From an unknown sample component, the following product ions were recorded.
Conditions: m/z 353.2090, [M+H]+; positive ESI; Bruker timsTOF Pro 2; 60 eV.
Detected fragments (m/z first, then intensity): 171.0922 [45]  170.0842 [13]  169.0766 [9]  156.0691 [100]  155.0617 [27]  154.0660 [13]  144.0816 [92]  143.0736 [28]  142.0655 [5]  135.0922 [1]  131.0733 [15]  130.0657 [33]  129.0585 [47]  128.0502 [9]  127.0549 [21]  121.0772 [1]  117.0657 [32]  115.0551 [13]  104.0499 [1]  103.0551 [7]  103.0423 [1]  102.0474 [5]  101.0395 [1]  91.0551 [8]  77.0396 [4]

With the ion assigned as [M+H]+, the free molecule has mass 353.2090 - 1.0073 = 352.2017.
37 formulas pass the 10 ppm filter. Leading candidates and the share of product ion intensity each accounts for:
C19H24N6O +1.6 ppm, 100%
C16H25FN6O2 -1.6 ppm, 91%
C17H29N4O2P -3.1 ppm, 91%
C16H28N6OS -8.0 ppm, 91%
C19H29FN2OS +9.3 ppm, 85%
Fragment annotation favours C19H24N6O, with a +1.6 ppm error and RDBE of 11.
My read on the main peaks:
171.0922 C11H11N2+, loss of C8H14N4O
170.0842 C11H10N2+, loss of C8H15N4O
169.0766 C11H9N2+, loss of C8H16N4O
156.0691 C10H8N2+, loss of C9H17N4O
155.0617 C10H7N2+, loss of C9H18N4O
154.0660 C11H8N+, loss of C8H17N5O
128.0502 C9H6N+, loss of C10H19N5O
Fragment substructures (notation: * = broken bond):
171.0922 *Cc1ccnn1-c1ccccc1C
170.0842 *Cc1ccnn1-c1ccccc1C
169.0766 *Cc1ccnn1-c1ccccc1C
156.0691 *c1ccnn1-c1ccccc1C
What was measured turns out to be COC1CN(Cc2ccnn2-c2ccccc2C)CC1c1cn(C)nn1, i.e. C19H24N6O.
